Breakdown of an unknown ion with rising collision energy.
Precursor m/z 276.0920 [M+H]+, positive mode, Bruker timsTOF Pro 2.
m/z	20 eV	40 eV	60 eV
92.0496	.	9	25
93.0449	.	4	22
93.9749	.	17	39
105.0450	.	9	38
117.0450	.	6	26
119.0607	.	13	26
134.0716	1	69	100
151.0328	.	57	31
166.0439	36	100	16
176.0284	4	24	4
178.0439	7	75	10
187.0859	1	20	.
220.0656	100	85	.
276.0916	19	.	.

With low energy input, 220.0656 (C9H10N5S+) is the prominent product ion; with high energy input, 134.0716 (C7H8N3+) is.
Major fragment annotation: 220.0656 C9H10N5S+; 178.0439 C8H8N3S+; 176.0284 C8H6N3S+; 166.0439 C7H8N3S+; 151.0328 C7H7N2S+; 134.0716 C7H8N3+; 117.0450 C7H5N2+; 105.0450 C6H5N2+
What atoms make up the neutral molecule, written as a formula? C12H13N5OS
Proposed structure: CCc1nc(CSc2nnc(C)c(C)c2C#N)no1
Best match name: 3-{[(5-ethyl-1,2,4-oxadiazol-3-yl)methyl]sulfanyl}-5,6-dimethylpyridazine-4-carbonitrile
